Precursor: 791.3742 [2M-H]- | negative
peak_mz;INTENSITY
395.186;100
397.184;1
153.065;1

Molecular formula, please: C20H24N6O3. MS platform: Bruker timsTOF Pro 2. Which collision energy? 40 eV. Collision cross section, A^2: 268.5.
